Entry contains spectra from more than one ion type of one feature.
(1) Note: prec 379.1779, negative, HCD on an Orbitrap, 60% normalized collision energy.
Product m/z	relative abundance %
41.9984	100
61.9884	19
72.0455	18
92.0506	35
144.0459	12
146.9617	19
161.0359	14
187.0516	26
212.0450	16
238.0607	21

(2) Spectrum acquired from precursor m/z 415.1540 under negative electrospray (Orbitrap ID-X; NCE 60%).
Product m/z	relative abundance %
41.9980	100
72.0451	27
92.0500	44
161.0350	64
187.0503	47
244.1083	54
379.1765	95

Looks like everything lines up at 380.1852 from 379.1779 as [M-H]-; 380.1846 from 415.1540 as [M+Cl]- neutral.
- Molecular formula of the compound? C21H24N4O3
- Main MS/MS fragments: from the [M-H]- precursor, 187.0516 C10H7N2O2-, 161.0359 C8H5N2O2-, 92.0506 C6H6N-, 72.0455 C3H6NO-, 41.9984 CNO-
- Name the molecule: N-[3-(4-propanoyl-1,4-diazepane-1-carbonyl)phenyl]pyridine-3-carboxamide
- SMILES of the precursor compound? CCC(=O)N1CCCN(C(=O)c2cccc(NC(=O)c3cccnc3)c2)CC1
